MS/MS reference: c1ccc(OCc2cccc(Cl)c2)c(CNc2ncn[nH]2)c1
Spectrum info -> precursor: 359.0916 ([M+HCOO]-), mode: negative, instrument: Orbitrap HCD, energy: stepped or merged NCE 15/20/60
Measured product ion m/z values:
44.9978, 20
82.0279, 35
95.0357, 3
141.0112, 3
142.0403, 3
169.0511, 3
171.0674, 34
187.0618, 6
207.0442, 7
313.0860, 100
